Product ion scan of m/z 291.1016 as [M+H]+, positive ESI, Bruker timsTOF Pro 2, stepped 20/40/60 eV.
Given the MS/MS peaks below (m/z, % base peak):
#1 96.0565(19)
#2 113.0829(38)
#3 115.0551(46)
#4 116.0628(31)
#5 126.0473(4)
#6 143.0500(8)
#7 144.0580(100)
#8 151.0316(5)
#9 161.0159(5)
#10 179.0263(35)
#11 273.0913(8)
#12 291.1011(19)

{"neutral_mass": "290.0934", "precursor_ion": "C14H16ClN4O+", "formula": "C14H15ClN4O", "rdbe": "9", "groups": "amide; benzene ring; aryl chloride", "smiles": "Cc1nc(CNC(=O)C2CC2c2ccc(Cl)cc2)n[nH]1"}
